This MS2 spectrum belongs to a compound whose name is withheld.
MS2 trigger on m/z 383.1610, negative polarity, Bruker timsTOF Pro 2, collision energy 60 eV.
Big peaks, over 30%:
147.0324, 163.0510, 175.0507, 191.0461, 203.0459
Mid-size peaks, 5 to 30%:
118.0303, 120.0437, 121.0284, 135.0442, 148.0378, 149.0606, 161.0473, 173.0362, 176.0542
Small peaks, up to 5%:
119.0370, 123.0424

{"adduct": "[M-H]-", "precursor_ion": "C21H23N2O5-", "formula": "C21H24N2O5", "smiles": "CCOc1ccc(CCNC(=O)c2ccc3c(c2)OCC(=O)N3)cc1OCC"}
